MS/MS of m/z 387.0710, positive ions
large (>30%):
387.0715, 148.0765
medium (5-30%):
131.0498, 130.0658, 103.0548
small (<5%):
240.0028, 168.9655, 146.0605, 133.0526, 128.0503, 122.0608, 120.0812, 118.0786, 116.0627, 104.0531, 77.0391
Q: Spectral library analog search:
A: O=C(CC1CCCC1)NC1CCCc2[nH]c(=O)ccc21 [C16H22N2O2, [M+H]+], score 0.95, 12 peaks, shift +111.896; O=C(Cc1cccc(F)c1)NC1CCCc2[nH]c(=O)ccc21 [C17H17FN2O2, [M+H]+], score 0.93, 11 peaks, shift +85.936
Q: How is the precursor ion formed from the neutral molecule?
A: [M+H]+
Q: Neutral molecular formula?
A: C19H19BrN2O2
Q: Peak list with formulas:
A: 148.0765 C9H10NO+; 131.0498 C9H7O+; 130.0658 C9H8N+
Q: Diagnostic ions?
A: 77.0391 = phenyl
Q: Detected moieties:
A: amide; benzene ring; pyridine; aryl bromide
Q: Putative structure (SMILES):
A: c1(Br)cccc(C2(C(=O)NC3CCCc4[nH]c(=O)ccc43)CC2)c1
Q: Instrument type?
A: Bruker timsTOF Pro 2
Q: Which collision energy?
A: stepped 20/40/60 eV
Q: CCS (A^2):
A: 188.5
